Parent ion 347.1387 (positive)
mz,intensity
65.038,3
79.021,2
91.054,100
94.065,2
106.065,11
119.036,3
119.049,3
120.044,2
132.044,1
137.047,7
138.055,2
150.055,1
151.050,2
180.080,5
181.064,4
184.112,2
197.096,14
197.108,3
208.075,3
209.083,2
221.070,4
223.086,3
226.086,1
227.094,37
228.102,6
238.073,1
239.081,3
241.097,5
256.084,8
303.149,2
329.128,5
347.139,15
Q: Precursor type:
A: [M+H]+
Q: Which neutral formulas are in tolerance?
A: C12H28FN2O2PS2 (+0.1 ppm), C19H20F2N2S (-0.3 ppm), C21H18N2O3 (-0.9 ppm); 40 CHNOPSFCl formulas within 5 ppm
Q: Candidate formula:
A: C21H18N2O3
Q: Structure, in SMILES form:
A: O=C(O)c1ccccc1NN=Cc1ccccc1OCc1ccccc1
Q: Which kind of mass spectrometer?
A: Orbitrap ID-X
Q: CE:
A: stepped or merged NCE 15/20/60
